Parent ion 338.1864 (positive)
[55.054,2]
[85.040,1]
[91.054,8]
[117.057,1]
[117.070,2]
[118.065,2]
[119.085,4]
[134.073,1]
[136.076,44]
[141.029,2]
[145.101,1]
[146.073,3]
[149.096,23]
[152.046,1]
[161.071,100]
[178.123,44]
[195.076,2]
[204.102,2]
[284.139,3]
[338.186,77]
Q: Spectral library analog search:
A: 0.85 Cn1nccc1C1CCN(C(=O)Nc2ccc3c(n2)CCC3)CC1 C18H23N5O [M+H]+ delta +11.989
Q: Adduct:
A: [M+H]+
Q: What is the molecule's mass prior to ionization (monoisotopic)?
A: 337.1790
Q: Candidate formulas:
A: C20H23N3O2 (+0.3 ppm), C10H21F2N9O2 (+1.5 ppm), C15H24ClN7 (+2.8 ppm), C17H24FN3O3 (-3.1 ppm); 15 CHNOPSFCl formulas within 5 ppm
Q: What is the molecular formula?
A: C20H23N3O2
Q: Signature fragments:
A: 91.054 = benzyl/tropylium
Q: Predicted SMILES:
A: COc1ccc2c(c1)CCN(C(=O)Nc1ccc3c(n1)CCC3)CC2
Q: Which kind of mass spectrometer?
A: Orbitrap ID-X
Q: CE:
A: merged NCE 20/30/60
